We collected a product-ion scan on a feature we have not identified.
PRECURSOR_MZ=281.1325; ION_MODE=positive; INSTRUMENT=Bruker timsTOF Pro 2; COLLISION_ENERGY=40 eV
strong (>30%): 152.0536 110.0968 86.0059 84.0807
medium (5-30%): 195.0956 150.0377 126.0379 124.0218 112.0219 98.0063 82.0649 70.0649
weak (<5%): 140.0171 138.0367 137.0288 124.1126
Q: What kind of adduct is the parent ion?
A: [M+H]+
Q: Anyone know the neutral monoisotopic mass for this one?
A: 280.1245
Q: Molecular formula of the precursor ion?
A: C14H21N2O2S+
Q: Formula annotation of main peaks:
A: 152.0536 C8H10NS+, 110.0968 C7H12N+, 86.0059 C3H4NS+, 84.0807 C5H10N+, 70.0649 C4H8N+
Q: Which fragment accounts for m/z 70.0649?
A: C4H8N+
Q: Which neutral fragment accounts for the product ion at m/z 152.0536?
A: C6H11NO2
Q: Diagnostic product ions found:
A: 84.0807 = tetrahydropyridinium (piperidine type)
Q: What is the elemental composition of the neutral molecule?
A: C14H20N2O2S
Q: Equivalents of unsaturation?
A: 6
Q: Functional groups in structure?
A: amide; piperidine; thiazole
Q: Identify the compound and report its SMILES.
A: C=CCOC(C)C(=O)N1CCCCC1c1nccs1
